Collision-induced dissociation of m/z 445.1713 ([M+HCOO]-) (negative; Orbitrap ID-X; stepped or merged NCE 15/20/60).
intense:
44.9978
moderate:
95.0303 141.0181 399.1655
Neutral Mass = 400.1733
Formula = C21H25FN4OS
Fragments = 399.1655 C21H24FN4OS-, 141.0181 C7H6FS-, 95.0303 C6H4F-
Smiles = C1(NC(=O)CSc2ccc(F)cc2)CCN(c2cc3c(nn2)CCCC3)CC1
